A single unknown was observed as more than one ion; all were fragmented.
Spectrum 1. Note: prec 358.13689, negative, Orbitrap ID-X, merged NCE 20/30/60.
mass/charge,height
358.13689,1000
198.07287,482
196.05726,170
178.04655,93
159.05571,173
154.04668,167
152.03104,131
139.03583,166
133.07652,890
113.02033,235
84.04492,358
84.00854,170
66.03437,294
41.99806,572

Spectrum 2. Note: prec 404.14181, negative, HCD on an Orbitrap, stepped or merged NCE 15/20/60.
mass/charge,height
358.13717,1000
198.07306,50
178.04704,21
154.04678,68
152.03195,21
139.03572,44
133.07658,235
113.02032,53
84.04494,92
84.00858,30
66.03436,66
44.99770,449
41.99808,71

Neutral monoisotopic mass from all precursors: 359.1442 from 358.13689 as [M-H]-; 359.1436 from 404.14181 as [M+HCOO]-.
formula: C19H19F2N3O2
fragments: from the [M+HCOO]- precursor, 358.13717 C19H18F2N3O2-, 154.04678 C8H6F2N-, 133.07658 C8H9N2-, 84.04494 C4H6NO-, 41.99808 CNO-
smiles: O=C(Nc1ccc2c(n1)CCC2)N1CC(O)CC1c1ccc(F)c(F)c1
